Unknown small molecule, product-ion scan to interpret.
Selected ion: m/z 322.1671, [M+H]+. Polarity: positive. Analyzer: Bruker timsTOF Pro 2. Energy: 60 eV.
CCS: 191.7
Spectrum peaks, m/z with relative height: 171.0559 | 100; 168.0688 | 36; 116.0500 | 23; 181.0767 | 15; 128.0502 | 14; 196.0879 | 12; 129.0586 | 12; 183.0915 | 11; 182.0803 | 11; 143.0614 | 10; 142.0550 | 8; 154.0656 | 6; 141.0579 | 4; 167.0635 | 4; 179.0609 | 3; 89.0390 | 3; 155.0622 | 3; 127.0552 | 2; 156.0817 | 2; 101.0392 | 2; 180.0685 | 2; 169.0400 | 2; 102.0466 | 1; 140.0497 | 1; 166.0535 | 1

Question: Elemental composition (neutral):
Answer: C18H19N5O
Question: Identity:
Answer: N-(cyclobutylmethyl)-5-methyl-1-(quinolin-5-yl)-1H-1,2,3-triazole-4-carboxamide
Question: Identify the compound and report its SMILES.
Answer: Cc1c(C(=O)NCC2CCC2)nnn1-c1cccc2ncccc12
